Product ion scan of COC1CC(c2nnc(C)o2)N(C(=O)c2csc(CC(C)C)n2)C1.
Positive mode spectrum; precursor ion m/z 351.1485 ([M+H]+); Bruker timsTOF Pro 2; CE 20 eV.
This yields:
strong (>30%): 168.048 [C8H10NOS+] 267.116 [C13H19N2O2S+] 351.149 [C16H23N4O3S+]
medium (5-30%): 269.114
weak (<5%): 235.090 [C12H15N2OS+] 252.080
Ion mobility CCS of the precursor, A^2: 180.5
